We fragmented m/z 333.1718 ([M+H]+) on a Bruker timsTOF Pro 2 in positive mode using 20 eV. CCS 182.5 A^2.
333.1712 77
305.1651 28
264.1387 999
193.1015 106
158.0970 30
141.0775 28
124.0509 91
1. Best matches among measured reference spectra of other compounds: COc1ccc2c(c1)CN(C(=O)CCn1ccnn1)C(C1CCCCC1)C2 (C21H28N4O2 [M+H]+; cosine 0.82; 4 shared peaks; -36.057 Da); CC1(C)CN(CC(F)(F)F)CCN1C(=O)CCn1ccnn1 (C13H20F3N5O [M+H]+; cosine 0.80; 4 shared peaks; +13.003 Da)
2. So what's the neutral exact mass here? 332.1637
3. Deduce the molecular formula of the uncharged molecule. C20H20N4O
4. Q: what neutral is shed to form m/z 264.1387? C2H3N3
5. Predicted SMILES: O=C(CCn1ccnn1)N1CCc2ccccc2C1c1ccccc1
6. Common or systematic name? 1-[(1R)-1-phenyl-1,2,3,4-tetrahydroisoquinolin-2-yl]-3-(1H-1,2,3-triazol-1-yl)propan-1-one
